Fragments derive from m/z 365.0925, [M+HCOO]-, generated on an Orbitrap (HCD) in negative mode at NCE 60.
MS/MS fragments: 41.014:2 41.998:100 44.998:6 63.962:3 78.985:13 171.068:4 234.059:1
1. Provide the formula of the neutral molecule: C14H16N4O3S
2. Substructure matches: sulfone, guanidine, benzene ring
3. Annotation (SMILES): Cc1cc(-n2cccc2)c(S(C)(=O)=O)cc1C(=O)N=C(N)N
4. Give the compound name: Eniporide
